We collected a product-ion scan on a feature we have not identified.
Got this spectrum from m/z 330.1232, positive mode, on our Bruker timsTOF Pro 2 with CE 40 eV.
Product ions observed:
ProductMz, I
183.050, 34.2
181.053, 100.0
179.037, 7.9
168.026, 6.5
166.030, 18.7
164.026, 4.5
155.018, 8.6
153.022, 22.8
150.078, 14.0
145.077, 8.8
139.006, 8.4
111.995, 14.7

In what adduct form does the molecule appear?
[M+H]+
Give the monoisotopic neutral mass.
329.1156
Which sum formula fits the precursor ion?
C15H17ClN7+
Assigned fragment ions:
181.053 C9H10ClN2+, 166.030 C8H7ClN2+, 153.022 C7H6ClN2+
The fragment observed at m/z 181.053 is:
C9H10ClN2+
Proposed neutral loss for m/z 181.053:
C6H7N5
Molecular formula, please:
C15H16ClN7
What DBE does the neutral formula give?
11
Which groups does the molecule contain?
pyridine, pyrrolidine, pyrimidine, aryl chloride
Translate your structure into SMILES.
Cc1cc(NC2CCN(c3ncccc3Cl)C2)n2ncnc2n1
Any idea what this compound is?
1-(3-chloropyridin-2-yl)-N-{5-methyl-[1,2,4]triazolo[1,5-a]pyrimidin-7-yl}pyrrolidin-3-amine
